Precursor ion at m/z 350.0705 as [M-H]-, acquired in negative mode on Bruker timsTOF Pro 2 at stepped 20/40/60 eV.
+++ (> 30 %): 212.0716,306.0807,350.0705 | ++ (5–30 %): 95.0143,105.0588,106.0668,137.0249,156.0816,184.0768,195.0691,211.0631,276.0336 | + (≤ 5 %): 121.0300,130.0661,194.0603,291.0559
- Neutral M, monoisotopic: 351.0777
- Which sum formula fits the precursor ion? C16H16NO6S-
- Major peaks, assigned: 306.0807 C15H16NO4S-; 291.0559 C14H13NO4S-; 276.0336 C13H10NO4S-; 121.0300 C7H5O2-; 106.0668 C7H8N-; 105.0588 C7H7N-
- Ion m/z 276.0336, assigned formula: C13H10NO4S-
- Losses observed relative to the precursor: CO2 (carbon dioxide) to 306.0807, C3H6O2 (C3H6O2 (methyl acetate or propionic acid)) to 276.0336
- Formula: C16H17NO6S
- In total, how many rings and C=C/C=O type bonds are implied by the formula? 9
- Detected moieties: carboxylic acid; methoxy; aniline nitrogen; sulfonamide; benzene ring
- Structure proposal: COc1ccc(OC)c(S(=O)(=O)Nc2ccc(C)cc2C(=O)O)c1
